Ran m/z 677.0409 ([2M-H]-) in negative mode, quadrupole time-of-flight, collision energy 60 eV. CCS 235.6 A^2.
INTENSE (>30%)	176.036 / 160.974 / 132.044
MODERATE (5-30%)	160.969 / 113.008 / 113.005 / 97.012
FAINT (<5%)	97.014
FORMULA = C14H13NO5S2
PRECURSOR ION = C28H25N2O10S4-
FRAGMENTS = 176.036 C9H6NO3-, 160.974 C5H5O2S2-, 132.044 C8H6NO-
SMILES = CS(=O)(=O)c1ccsc1C(=O)NCc1cccc(C(=O)O)c1
